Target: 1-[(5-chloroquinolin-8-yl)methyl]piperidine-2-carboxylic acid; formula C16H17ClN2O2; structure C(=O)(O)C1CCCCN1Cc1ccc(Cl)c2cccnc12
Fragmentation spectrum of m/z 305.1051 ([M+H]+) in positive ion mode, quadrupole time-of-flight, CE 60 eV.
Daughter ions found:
high (>30%): m/z 141.0576 [C10H7N+] / 176.0264 [C10H7ClN+]
mid (5-30%): m/z 114.0466 / 140.0497 [C10H6N+]
low (<5%): m/z 150.0109
Collision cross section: 164.5
